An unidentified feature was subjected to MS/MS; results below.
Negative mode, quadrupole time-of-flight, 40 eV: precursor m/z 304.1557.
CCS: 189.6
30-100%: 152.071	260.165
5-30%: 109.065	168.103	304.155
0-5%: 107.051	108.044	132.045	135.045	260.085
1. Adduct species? [M-H]-
2. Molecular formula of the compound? C17H23NO4
3. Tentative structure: O=C(C1CC2OC1C1CC21)N1CC2CCCCC2(C(=O)O)C1
